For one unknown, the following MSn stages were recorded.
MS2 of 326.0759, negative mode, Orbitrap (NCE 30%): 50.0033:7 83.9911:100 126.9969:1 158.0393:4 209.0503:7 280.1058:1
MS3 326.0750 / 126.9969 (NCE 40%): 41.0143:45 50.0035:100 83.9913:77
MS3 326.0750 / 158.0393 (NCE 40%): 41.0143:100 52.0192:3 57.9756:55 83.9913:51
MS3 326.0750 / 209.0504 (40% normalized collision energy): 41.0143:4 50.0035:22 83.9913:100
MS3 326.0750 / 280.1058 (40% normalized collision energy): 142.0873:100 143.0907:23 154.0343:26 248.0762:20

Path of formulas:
C12H16N5O2S2-, minus C8H13N3OS gives C4H3N2OS-
C12H16N5O2S2-, minus C7H8N2OS gives C5H8N3OS-
C12H16N5O2S2-, minus C4H7NOS gives C8H9N4OS-
What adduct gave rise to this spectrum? [M-H]-
Suggest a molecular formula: C12H17N5O2S2
Best-matching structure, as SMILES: C(=O)(NCC(C)Nc1nc(CCOC)ns1)c1ccsn1
